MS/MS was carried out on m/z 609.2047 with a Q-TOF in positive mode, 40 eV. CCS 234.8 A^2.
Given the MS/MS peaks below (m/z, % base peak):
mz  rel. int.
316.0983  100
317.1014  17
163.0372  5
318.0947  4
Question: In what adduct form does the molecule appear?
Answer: [2M+Na]+
Question: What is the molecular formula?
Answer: C15H19NO3S
Question: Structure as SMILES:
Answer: C=CCN(Cc1cccs1)C(=O)C1CCC(C(=O)O)C1
Question: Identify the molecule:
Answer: rac-(1R,3S)-3-[(prop-2-en-1-yl)[(thiophen-2-yl)methyl]carbamoyl]cyclopentane-1-carboxylic acid
